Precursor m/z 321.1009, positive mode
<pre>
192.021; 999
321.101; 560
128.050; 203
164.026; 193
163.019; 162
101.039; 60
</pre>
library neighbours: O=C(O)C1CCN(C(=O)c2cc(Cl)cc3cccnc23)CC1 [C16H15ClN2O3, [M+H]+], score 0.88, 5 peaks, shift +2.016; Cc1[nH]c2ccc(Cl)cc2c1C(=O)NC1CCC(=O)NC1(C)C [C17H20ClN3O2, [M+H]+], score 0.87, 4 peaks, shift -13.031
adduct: [M+H]+
candidate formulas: C17H12F4N2 (-0.1 ppm), C13H20O7S (+2.0 ppm), C16H17ClN2O3 (+2.7 ppm), C10H19ClF2N2O5 (-4.5 ppm), C10H17F4N2O3P (+7.3 ppm); 76 CHNOPSFCl formulas within 10 ppm
formula: C16H17ClN2O3
smiles: COCC1CN(C(=O)c2ccc(Cl)c3ncccc23)CCO1
instrument: Bruker timsTOF Pro 2
collision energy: stepped 20/40/60 eV
